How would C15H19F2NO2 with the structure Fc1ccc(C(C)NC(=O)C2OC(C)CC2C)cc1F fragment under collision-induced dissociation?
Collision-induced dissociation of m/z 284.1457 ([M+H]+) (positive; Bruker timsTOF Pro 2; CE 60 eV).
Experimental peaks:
                 m/z    интенсивность [%]            отнесение
--------------------------------------------------------------
             74.0159                    7
             75.0235                   26                C6H3+
             91.0547                   17                C7H7+
             95.0297                   13               C6H4F+
             99.0230                    3                C8H3+
            101.0391                  100                C8H5+
            115.0357                   21              C6H5F2+
            119.0297                    8               C8H4F+
            121.0452                   21               C8H6F+
            139.0360                   11              C8H5F2+
            141.0515                   23              C8H7F2+
